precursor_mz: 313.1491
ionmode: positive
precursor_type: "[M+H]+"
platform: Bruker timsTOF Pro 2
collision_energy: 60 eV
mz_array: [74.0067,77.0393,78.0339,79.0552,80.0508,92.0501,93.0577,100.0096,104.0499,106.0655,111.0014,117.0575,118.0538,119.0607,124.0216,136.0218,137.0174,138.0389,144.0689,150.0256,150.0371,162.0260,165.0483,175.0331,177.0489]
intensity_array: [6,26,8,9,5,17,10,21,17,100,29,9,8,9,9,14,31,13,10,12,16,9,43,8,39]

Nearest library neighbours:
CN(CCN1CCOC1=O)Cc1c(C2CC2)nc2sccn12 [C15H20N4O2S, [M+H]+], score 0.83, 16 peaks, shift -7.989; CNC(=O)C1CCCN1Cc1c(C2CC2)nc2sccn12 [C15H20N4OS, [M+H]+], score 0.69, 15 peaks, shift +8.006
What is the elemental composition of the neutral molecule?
C17H20N4S
Identify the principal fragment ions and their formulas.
177.0489 C9H9N2S+; 165.0483 C8H9N2S+; 106.0655 C7H8N+
Putative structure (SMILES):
CN(CCc1ccncc1)Cc1c(C2CC2)nc2sccn12
So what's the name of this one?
({6-cyclopropylimidazo[2,1-b][1,3]thiazol-5-yl}methyl)(methyl)[2-(pyridin-4-yl)ethyl]amine
